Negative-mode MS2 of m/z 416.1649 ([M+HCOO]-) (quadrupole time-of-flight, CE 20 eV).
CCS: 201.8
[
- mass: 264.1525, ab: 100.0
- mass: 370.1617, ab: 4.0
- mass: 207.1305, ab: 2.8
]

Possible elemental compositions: C18H27FNO4P (+1.4 ppm), C17H26FN3O3S (-3.2 ppm), C11H24F2N7O3P (+5.6 ppm), C13H30N3O5PS (+6.2 ppm), C16H21N9S (+7.1 ppm); 69 CHNOPSFCl formulas within 10 ppm
Give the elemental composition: C17H26FN3O3S
Can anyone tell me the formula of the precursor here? C18H27FN3O5S-
What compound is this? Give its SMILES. CS(=O)(=O)CCN(C)C(=O)NC1CCCN(c2ccc(F)cc2C)C1
